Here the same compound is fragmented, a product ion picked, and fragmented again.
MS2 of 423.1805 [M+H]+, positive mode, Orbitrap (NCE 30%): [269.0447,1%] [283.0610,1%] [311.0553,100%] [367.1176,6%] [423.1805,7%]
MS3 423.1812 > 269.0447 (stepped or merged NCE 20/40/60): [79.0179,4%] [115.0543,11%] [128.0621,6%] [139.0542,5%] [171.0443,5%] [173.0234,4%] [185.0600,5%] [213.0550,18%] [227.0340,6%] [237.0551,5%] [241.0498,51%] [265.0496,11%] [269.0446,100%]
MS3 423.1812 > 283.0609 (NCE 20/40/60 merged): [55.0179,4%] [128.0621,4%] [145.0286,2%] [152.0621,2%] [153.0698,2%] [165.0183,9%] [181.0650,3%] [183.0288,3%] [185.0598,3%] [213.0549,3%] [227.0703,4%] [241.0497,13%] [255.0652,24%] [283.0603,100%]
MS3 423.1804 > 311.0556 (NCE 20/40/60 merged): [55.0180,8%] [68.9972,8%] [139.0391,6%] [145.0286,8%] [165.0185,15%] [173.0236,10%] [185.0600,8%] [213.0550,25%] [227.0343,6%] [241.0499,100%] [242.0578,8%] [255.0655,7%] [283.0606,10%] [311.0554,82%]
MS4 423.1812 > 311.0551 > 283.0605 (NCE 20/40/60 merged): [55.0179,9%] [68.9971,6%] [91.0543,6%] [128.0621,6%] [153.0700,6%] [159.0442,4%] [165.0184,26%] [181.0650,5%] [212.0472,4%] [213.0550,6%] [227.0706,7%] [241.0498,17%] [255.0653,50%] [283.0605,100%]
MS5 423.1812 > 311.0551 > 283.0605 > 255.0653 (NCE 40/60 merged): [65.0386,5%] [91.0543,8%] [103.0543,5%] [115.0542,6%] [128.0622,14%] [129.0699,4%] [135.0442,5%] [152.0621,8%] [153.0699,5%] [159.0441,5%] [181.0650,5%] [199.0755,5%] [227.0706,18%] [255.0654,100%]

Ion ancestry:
C25H27O6+ -(C10H18O)-> C15H9O5+
C25H27O6+ -(C9H16O)-> C16H11O5+
C25H27O6+ -(C8H16)-> C17H11O6+ -(CO)-> C16H11O5+ -(CO)-> C15H11O4+
1. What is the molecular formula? C25H26O6
2. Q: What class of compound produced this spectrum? Flavones
3. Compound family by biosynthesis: Shikimates and Phenylpropanoids > Flavonoids
4. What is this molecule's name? Mulberrin
5. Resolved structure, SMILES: CC(C)=CCc1c(-c2ccc(O)cc2O)oc2c(CC=C(C)C)c(O)cc(O)c2c1=O
6. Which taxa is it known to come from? Morus alba, Artocarpus heterophyllus and others
